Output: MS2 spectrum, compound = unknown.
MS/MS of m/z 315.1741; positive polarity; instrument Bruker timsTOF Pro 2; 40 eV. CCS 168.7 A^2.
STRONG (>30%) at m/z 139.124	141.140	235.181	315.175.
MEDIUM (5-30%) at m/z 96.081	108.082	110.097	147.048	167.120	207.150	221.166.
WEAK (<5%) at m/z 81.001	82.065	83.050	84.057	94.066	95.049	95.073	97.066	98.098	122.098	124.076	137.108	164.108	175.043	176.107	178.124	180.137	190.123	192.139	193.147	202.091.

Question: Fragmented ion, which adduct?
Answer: [M+H]+
Question: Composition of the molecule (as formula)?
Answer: C15H26N2O3S
Question: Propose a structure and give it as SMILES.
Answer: CN1CC2CN(C(=O)CC3(CS(C)(=O)=O)CC3)CC2(C)C1
